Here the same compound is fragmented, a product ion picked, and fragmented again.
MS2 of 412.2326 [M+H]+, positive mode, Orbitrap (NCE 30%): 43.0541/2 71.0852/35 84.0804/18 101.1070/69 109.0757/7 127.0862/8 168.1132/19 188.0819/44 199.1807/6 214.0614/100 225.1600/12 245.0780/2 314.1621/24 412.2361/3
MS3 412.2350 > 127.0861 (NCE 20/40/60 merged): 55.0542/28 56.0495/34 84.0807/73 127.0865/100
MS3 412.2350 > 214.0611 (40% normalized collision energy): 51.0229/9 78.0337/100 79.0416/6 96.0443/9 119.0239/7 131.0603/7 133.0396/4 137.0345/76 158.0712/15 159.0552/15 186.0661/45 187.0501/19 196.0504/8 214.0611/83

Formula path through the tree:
C22H30N5O3+ -(C16H19N3O2)-> C6H11N2O+
C22H30N5O3+ -(C11H22N2O)-> C11H8N3O2+
1. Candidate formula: C22H29N5O3
2. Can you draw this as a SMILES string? CCC(CC)C(=O)N1CCC(NC(=O)Nc2ccc(Oc3cccnc3)nc2)CC1
